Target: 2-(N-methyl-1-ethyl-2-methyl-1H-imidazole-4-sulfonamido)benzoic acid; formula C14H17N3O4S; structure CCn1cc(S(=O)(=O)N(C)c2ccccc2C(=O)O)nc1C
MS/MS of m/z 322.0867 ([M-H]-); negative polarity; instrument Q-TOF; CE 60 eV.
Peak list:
mz = { 80.038,95.025,96.033,109.077,141.046,143.999,155.048,156.056,157.077,170.072,171.080,182.073 };
I = { 87,31,100,31,21,7,6,9,9,36,21,7 };
assignment = ["C4H4N2-","","","C6H9N2-","","C4H4N2O2S-","","","","","",""]
Ion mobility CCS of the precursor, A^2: 169.9
